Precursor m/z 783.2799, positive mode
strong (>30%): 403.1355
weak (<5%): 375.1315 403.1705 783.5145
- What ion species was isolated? [2M+Na]+
- Formula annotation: C18H19F3N4O2
- What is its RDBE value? 10
- What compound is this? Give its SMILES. C1C(c2cccc(C(F)(F)F)c2)OCCN1C(=O)Cn1cc(C2CC2)nn1
- Name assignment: 2-(4-cyclopropyl-1H-1,2,3-triazol-1-yl)-1-{2-[3-(trifluoromethyl)phenyl]morpholin-4-yl}ethan-1-one
- Which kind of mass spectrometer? Bruker timsTOF Pro 2
- Which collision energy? stepped 20/40/60 eV
- Collision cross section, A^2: 274.8
